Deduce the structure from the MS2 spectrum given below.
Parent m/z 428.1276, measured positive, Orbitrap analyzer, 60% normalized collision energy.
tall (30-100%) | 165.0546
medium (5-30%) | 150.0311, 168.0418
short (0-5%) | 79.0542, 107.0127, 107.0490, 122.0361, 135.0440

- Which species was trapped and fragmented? [M+H]+
- Exact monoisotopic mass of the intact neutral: 427.1202
- What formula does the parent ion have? C21H22N3O5S+
- Predicted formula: C21H21N3O5S
- How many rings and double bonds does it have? 13
- Functional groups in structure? amide, methoxy, benzene ring
- In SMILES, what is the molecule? CCS(=O)(=O)c1ccc(-c2ccc(NC(=O)c3c(OC)cccc3OC)cc2)nn1
- Best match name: N-(4-(6-(ethylsulfonyl)pyridazin-3-yl)phenyl)-2,6-dimethoxybenzamide
